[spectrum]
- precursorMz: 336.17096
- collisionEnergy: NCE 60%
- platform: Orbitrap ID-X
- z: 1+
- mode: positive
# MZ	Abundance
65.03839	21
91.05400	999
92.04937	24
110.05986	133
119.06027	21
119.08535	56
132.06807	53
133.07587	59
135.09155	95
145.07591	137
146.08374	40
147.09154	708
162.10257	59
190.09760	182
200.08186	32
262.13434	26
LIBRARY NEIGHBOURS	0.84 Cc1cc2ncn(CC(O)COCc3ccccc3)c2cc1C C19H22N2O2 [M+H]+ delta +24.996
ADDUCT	[M+H]+
FORMULA	C20H21N3O2
FRAGMENTS	190.09760 C10H12N3O+, 162.10257 C9H12N3+, 147.09154 C9H11N2+, 145.07591 C9H9N2+, 91.05400 C7H7+
RDBE	12
SMILES	CCC(C(=O)Nc1c(C)nc2ccc(C)cn2c1=O)c1ccccc1
